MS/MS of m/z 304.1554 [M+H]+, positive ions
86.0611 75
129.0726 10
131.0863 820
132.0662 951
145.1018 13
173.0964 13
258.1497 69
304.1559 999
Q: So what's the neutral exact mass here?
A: 303.1471
Q: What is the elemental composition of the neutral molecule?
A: C17H21NO4
Q: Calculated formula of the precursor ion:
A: C17H22NO4+
Q: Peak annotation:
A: 258.1497 C16H20NO2+; 132.0662 C5H10NO3+; 131.0863 C10H11+; 86.0611 C4H8NO+
Q: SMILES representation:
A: O=C(O)C1CN(C(=O)CC2CCCc3ccccc32)CCO1
Q: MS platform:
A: Bruker timsTOF Pro 2
Q: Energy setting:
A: 20 eV
